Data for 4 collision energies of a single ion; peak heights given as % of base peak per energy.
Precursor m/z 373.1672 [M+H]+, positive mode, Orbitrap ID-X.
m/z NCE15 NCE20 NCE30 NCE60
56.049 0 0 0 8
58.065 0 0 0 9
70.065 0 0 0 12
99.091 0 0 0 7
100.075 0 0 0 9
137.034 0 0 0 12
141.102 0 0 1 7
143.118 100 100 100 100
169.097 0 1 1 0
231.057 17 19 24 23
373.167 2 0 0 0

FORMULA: C19H21FN4O3
SMILES: O=C(Nc1ccc(Oc2ccc(F)cc2)nc1)N1CCN2CCOCC2C1
